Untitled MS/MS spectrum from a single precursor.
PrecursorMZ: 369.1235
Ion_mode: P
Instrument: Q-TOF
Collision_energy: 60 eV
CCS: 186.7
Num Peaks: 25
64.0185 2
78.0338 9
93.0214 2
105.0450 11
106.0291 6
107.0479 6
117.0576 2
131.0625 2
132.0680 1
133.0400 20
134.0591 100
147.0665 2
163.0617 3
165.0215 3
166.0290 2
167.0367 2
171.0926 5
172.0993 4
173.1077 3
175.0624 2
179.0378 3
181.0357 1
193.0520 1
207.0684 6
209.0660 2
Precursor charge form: [M+H]+
Formula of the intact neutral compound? C18H17ClN6O
Which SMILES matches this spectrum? n1cc(C(=O)N2CCN(C3CC3)c3cc(Cl)ccc32)cc2nnn(C)c12
Structure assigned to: 6-chloro-4-cyclopropyl-1-{3-methyl-3H-[1,2,3]triazolo[4,5-b]pyridine-6-carbonyl}-1,2,3,4-tetrahydroquinoxaline
